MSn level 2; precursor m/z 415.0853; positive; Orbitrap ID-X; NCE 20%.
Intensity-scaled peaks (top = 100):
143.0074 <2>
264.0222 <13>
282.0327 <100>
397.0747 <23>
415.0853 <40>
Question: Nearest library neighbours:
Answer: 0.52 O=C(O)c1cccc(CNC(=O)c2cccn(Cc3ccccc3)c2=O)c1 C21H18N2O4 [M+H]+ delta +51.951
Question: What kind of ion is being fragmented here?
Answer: [M+H]+
Question: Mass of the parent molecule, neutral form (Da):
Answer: 414.0783
Question: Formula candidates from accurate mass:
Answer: C21H16ClFN2O4 (-0.6 ppm), C13H22F4O6S2 (-3.3 ppm), C16H25Cl2O6P (+3.5 ppm), C16H20Cl2N6OS (-3.9 ppm); 136 CHNOPSFCl formulas within 5 ppm
Question: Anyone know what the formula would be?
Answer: C21H16ClFN2O4
Question: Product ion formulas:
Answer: 397.0747 C21H15ClFN2O3+, 264.0222 C13H8ClFNO2+
Question: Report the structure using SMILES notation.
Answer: Fc1cccc(Cl)c1Cn1cccc(C(=O)Nc2ccc3c(c2)OCCO3)c1=O
